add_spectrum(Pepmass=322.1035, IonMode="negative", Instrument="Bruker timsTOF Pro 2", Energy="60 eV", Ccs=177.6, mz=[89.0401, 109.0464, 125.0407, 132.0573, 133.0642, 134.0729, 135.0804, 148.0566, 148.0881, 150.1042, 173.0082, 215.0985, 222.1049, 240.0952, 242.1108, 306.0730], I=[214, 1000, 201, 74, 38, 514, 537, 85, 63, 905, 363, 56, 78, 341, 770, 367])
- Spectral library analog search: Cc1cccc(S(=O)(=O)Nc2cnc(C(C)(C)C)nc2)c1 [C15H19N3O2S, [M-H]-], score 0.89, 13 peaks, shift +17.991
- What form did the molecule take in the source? [M-H]-
- So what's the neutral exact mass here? 323.1104
- Neutral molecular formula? C15H18FN3O2S
- Best-matching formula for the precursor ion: C15H17FN3O2S-
- For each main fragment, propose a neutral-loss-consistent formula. 306.0730 C14H13FN3O2S-, 173.0082 C7H6FO2S-, 150.1042 C8H12N3-, 148.0881 C8H10N3-, 132.0573 C7H6N3-, 109.0464 C7H6F-, 89.0401 C7H5-
- Record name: N-(2-tert-butylpyrimidin-5-yl)-3-fluoro-5-methylbenzene-1-sulfonamide
- Resolved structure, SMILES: Cc1cc(F)cc(S(=O)(=O)Nc2cnc(C(C)(C)C)nc2)c1
